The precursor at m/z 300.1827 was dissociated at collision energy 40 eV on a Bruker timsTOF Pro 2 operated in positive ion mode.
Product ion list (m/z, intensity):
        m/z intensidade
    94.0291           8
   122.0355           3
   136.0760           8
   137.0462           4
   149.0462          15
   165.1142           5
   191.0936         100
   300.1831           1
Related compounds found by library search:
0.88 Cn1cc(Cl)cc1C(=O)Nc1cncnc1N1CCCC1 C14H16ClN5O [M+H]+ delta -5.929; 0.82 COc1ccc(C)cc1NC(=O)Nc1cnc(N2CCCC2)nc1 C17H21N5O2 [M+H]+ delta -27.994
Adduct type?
[M+H]+
MONOISOTOPIC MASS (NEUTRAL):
299.1746
Deduce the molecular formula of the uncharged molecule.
C16H21N5O
Identify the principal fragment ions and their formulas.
191.0936 C9H11N4O+, 165.1142 C8H13N4+, 149.0462 C6H5N4O+, 137.0462 C5H5N4O+, 136.0760 C8H10NO+, 94.0291 C5H4NO+
Which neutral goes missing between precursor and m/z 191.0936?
C7H11N
SMILES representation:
CC(C)n1cccc1C(=O)Nc1cncnc1N1CCCC1
